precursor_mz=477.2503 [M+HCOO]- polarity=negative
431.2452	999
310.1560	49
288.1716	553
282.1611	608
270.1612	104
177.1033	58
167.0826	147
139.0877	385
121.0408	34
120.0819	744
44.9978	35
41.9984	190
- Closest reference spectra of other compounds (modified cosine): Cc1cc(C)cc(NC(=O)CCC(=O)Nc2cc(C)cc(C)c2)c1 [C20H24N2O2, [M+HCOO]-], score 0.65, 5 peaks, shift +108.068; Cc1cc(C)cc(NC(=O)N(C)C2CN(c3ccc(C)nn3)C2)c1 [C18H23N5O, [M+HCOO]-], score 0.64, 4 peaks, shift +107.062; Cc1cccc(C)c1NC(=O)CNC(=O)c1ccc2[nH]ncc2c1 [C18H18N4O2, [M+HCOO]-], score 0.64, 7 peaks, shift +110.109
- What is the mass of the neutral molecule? 432.2525
- Which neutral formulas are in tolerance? C26H32N4O2 (-1.0 ppm), C16H38F2N6OS2 (+1.0 ppm), C23H41FO2S2 (-2.6 ppm), C23H38F2O3S (+2.6 ppm), C24H31F3N4 (+4.7 ppm); 42 CHNOPSFCl formulas within 5 ppm
- Determine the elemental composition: C26H32N4O2
- Write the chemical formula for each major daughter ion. 431.2452 C26H31N4O2-; 288.1716 C16H22N3O2-; 282.1611 C17H20N3O-; 139.0877 C7H11N2O-; 120.0819 C8H10N-
- Molecular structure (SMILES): C1CC(C(=O)NCCc2c[nH]c3ccccc23)CCN1CC(=O)Nc1cc(C)cc(C)c1
- Instrument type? Orbitrap ID-X, MSn scans merged into one pseudo-MS2
- Which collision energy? stepped or merged NCE 15/20/40/60
